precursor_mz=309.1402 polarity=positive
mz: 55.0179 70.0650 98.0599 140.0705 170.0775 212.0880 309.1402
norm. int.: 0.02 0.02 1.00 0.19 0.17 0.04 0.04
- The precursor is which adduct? [M+H]+
- Candidate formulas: C11H19ClF2N6 (+0.5 ppm), C11H18F6N2O (+1.9 ppm), C16H18F2N2O2 (-2.3 ppm); 17 CHNOPSFCl formulas within 5 ppm
- MolecularFormula: C16H18F2N2O2
- Neutral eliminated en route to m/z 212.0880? C5H7NO
- From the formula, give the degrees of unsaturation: 8
- Elucidated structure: O=C1CCCC(CC(=O)N2CCCc3cc(F)c(F)cc32)N1
- Which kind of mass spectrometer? Orbitrap ID-X
- Energy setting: NCE 30
